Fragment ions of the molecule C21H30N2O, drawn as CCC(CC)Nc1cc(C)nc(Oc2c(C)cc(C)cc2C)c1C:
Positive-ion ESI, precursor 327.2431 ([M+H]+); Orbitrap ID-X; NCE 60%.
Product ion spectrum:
mid-size peaks [5–30 %]: 91.0539 94.0648 123.0913 139.0864 327.2446
big peaks [> 30 %]: 119.0852 121.0757 257.1650
